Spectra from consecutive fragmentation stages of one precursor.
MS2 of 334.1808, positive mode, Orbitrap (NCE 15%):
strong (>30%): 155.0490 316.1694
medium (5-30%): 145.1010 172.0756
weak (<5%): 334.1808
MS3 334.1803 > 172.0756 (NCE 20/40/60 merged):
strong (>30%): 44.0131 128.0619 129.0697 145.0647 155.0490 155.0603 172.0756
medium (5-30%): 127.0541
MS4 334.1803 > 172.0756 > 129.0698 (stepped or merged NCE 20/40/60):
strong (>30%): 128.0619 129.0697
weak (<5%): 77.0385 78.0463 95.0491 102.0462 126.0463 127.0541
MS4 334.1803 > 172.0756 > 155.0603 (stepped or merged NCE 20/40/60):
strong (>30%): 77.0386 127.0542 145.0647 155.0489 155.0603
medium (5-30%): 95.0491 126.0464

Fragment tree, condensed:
C22H24NO2+ -(C11H14O)-> C11H10NO+ -(CHNO)-> C10H9+
adduct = [M+H]+
formula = C22H23NO2
smiles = c1ccccc1CCC(C)(O)CNC(=O)c1cccc2ccccc12
